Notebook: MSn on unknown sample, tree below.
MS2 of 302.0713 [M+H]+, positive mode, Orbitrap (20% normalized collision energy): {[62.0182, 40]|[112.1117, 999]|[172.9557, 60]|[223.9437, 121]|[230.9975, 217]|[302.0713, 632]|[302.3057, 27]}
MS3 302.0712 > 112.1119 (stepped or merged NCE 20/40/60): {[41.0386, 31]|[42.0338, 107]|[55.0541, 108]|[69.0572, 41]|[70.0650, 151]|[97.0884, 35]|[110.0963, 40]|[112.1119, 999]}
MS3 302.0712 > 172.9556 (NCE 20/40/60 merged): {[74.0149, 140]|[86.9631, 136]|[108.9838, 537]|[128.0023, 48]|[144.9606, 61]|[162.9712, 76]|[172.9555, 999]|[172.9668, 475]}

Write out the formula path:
C14H18Cl2NO2+ -(C7H4Cl2O2)-> C7H14N+
C14H18Cl2NO2+ -(C7H15NO)-> C7H3Cl2O+
1. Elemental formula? C14H17Cl2NO2
2. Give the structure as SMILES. c1(C(=O)OC(C)CN2CCCC2)ccc(Cl)cc1Cl
